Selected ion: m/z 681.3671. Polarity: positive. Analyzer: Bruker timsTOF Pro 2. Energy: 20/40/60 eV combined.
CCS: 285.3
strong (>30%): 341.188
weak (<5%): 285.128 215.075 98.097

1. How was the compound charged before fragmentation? [2M+H]+
2. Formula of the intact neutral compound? C18H21FN6
3. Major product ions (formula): 341.188 C18H22FN6+
4. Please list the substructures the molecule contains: tertiary amine, benzene ring, piperazine, aryl fluoride
5. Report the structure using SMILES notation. CC(C)N1CCN(c2ccc3nnc(-c4ccccc4F)n3n2)CC1
6. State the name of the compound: 1-[3-(2-fluorophenyl)-[1,2,4]triazolo[4,3-b]pyridazin-6-yl]-4-(propan-2-yl)piperazine
